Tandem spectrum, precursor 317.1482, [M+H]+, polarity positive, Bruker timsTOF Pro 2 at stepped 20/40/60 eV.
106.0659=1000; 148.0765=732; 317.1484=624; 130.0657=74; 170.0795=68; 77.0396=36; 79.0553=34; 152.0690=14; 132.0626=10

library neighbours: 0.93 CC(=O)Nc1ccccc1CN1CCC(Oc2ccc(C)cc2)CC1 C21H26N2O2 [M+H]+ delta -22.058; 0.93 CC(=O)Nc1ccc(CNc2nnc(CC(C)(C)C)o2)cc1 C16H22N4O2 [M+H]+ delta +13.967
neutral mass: 316.1399
candidate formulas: C15H19F3N2O2 (+3.4 ppm), C10H20ClF3N6 (+6.1 ppm), C11H26FN2O3PS (+7.4 ppm), C10H17F5N6 (-8.1 ppm); 43 CHNOPSFCl formulas within 10 ppm
formula: C15H19F3N2O2
groups: amide, alcohol, tertiary amine, benzene ring, piperidine, trifluoromethyl
smiles: CC(=O)Nc1ccccc1CN1CCC(O)(C(F)(F)F)CC1
